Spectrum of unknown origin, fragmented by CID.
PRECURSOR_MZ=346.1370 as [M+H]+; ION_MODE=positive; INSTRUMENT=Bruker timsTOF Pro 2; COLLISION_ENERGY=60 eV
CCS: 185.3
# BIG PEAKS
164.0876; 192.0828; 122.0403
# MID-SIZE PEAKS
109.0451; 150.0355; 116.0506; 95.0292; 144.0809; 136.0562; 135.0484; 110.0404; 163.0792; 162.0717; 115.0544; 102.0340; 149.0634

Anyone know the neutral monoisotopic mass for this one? 345.1289
Precursor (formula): C18H18F2N3O2+
Which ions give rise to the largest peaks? 150.0355 C8H5FNO+, 144.0809 C10H10N+, 136.0562 C8H7FN+, 135.0484 C8H6FN+, 122.0403 C7H5FN+, 110.0404 C6H5FN+, 109.0451 C7H6F+, 95.0292 C6H4F+
What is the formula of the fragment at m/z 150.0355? C8H5FNO+
Going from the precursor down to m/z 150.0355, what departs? C10H13FN2O
Diagnostic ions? 109.0451 = fluorobenzyl
Write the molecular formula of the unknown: C18H17F2N3O2
Rings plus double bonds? 11
Structural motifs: amide, aniline nitrogen, benzene ring, pyrrolidine, aryl fluoride
Write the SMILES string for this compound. C(=O)(Nc1ccc(C(N)=O)c(F)c1)c1ccc(N2CCCC2)c(F)c1
Which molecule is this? N-(4-carbamoyl-3-fluorophenyl)-3-fluoro-4-(pyrrolidin-1-yl)benzamide
